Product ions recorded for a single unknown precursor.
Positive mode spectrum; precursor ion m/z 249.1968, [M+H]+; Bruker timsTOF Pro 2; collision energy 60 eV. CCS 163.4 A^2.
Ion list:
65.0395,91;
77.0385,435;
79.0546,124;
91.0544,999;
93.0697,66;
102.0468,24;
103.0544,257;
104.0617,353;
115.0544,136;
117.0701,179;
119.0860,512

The [M+H]+ assignment implies a neutral mass of 249.1968 - 1.0073 = 248.1895 Da.
We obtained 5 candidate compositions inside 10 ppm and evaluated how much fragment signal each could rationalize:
C12H25FN2O2 -1.9 ppm, 3%
C15H24N2O +2.7 ppm, 93%
C8H21FN8 +8.9 ppm, 38%
C15H24N2O (+2.7 ppm, RDBE 5) gives the best fit to the product ions.
Main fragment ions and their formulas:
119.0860 C9H11+, loss of C6H14N2O
104.0617 C8H8+, loss of C7H17N2O
103.0544 C8H7+, loss of C7H18N2O
91.0544 C7H7+, loss of C8H18N2O; benzyl/tropylium
77.0385 C6H5+, loss of C9H20N2O; phenyl
It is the C15H24N2O compound drawn as Cc1ccc(CNC(C)(C(N)=O)C(C)C)cc1C.
